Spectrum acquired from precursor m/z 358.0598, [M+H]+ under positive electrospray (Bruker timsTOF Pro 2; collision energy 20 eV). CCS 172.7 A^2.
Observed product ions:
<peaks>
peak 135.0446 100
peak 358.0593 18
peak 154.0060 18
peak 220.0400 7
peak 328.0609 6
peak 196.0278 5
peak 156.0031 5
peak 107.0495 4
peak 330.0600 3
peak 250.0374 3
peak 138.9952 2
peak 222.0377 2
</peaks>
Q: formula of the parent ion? C17H13ClN3O4+. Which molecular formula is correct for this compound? C17H12ClN3O4. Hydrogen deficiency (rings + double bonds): 13. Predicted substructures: amide; benzene ring; aryl chloride. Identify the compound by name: N-[4-(4-chlorophenyl)-1,2,5-oxadiazol-3-yl]-2,3-dihydro-1,4-benzodioxine-2-carboxamide. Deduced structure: O=C(Nc1nonc1-c1ccc(Cl)cc1)C1COc2ccccc2O1.
